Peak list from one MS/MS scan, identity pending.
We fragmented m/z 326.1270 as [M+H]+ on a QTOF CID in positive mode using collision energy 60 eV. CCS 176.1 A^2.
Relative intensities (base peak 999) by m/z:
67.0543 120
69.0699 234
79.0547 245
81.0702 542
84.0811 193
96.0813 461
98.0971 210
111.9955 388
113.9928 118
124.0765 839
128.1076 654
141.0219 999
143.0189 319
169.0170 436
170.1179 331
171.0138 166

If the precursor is [M+H]+, then M = 326.1270 - 1.0073 = 325.1197 Da.
Accurate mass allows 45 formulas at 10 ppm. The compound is C15H20ClN3O3 (+1.2 ppm, 7 rings plus double bonds).
Fragment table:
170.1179 C9H16NO2+, loss of C6H5ClN2O
169.0170 C7H6ClN2O+, loss of C8H15NO2
141.0219 C6H6ClN2+, loss of C9H15NO3
128.1076 C7H14NO+, loss of C8H7ClN2O2
124.0765 C7H10NO+, loss of C8H11ClN2O2
111.9955 C5H3ClN+, loss of C10H18N2O3
96.0813 C6H10N+, loss of C9H11ClN2O3
81.0702 C6H9+, loss of C9H12ClN3O3
79.0547 C6H7+, loss of C9H14ClN3O3
Interpreted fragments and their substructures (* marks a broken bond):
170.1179 *CN1CCCCC1CC(=O)OC
169.0170 *CC(=O)Nc1ccc(Cl)cn1
111.9955 *c1ccc(Cl)cn1
We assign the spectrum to methyl 2-(1-{[(5-chloropyridin-2-yl)carbamoyl]methyl}piperidin-2-yl)acetate, formula C15H20ClN3O3, SMILES N1(CC(=O)Nc2ccc(Cl)cn2)CCCCC1CC(=O)OC.
